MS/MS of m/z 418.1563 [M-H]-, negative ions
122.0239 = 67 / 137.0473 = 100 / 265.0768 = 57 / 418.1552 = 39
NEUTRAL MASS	419.1645
CANDIDATE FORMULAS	C17H19F2N9O2 (+1.4 ppm), C22H24F3N3S (-1.7 ppm), C24H22FN3O3 (-2.3 ppm), C20H18FN9O (+4.2 ppm), C14H31FN3O6PS (-4.6 ppm); 74 CHNOPSFCl formulas within 5 ppm
FORMULA	C24H22FN3O3
FRAGMENTS	137.0473 C7H7NO2-
SMILES	c1ccn2c(CCC(=O)Nc3cc(OC)ccc3OC)c(-c3ccc(F)cc3)nc2c1
INSTRUMENT	Orbitrap ID-X
COLLISION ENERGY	stepped or merged NCE 20/45/60
